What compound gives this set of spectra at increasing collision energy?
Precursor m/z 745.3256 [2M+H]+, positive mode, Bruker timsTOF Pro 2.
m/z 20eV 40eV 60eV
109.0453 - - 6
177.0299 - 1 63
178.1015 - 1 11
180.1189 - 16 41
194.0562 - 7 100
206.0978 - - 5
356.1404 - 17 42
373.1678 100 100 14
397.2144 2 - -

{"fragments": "356.1404 C19H19FN3O3+; 194.0562 C8H8N3O3+; 178.1015 C11H13FN+; 177.0299 C8H5N2O3+", "formula": "C19H21FN4O3", "smiles": "c1nc(OC)c(C(N)=O)cc1NC(=O)N1CCCC1Cc1cccc(F)c1"}
